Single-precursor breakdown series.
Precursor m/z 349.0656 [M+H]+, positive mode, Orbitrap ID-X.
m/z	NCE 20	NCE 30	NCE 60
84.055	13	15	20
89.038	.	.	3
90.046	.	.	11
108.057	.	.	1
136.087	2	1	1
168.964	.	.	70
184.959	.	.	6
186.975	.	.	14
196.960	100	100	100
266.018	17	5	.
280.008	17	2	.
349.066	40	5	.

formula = C15H17BrN4O
smiles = Cc1ccc(Br)cc1C(=O)N1CCCC1c1nncn1C
